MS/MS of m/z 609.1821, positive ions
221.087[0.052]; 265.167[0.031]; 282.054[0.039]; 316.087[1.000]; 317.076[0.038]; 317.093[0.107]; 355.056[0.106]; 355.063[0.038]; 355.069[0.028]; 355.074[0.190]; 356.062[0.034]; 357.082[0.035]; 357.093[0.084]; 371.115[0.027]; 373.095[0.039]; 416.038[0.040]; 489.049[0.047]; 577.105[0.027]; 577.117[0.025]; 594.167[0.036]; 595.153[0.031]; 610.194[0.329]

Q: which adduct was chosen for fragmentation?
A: [2M+Na]+
Q: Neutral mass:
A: 293.0976
Q: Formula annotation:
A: C14H13F2N3O2
Q: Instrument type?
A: Bruker timsTOF Pro 2
Q: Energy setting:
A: 20 eV
Q: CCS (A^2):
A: 229.4
